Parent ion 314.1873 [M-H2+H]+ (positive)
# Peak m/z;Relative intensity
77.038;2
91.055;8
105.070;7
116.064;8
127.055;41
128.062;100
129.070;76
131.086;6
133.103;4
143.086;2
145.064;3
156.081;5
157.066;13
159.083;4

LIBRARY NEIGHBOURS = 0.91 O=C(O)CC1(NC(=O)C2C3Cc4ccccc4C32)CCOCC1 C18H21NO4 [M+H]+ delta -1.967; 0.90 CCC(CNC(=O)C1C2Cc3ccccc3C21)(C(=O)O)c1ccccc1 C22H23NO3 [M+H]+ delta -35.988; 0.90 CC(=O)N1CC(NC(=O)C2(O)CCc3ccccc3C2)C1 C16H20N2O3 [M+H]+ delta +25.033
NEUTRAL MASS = 315.1947
CANDIDATE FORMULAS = C18H25N3O2 (+3.2 ppm), C12H27F2N3O4 (-4.1 ppm), C13H26ClN7 (+5.9 ppm); 19 CHNOPSFCl formulas within 10 ppm
FORMULA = C18H25N3O2
FRAGMENTS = 157.066 C11H9O+, 131.086 C10H11+, 129.070 C10H9+, 128.062 C10H8+, 127.055 C10H7+, 116.064 C9H8+, 105.070 C8H9+, 91.055 C7H7+
SMILES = CCNC(=O)N1CCC(NC(=O)c2ccc(C)c3c2CCC3)C1
INSTRUMENT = Bruker timsTOF Pro 2
COLLISION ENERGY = 60 eV
CCS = 179.8
